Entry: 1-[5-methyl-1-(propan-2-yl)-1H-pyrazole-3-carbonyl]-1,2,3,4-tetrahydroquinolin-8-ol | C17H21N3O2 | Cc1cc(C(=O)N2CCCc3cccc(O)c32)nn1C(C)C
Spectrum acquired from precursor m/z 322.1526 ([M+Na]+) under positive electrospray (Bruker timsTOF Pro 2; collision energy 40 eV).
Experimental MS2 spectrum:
m/e           norm. int.    assignment
282.1609      1.00          C17H20N3O+
240.1145      0.86          C14H14N3O+
282.1242      0.05          C16H16N3O2+
91.0570       0.03
114.0937      0.03
197.0949      0.03
241.1138      0.02
197.0825      0.02
220.0655      0.02
